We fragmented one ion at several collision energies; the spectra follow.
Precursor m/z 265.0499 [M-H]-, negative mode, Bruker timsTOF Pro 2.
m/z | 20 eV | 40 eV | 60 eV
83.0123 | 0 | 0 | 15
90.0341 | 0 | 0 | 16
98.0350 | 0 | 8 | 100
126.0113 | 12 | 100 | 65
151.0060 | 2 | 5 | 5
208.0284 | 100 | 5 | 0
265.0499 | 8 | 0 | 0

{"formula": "C11H11ClN4O2", "smiles": "Cn1ncn(CC(=O)Nc2cccc(Cl)c2)c1=O", "name": "N-(3-chlorophenyl)-2-(1-methyl-5-oxo-4,5-dihydro-1H-1,2,4-triazol-4-yl)acetamide"}
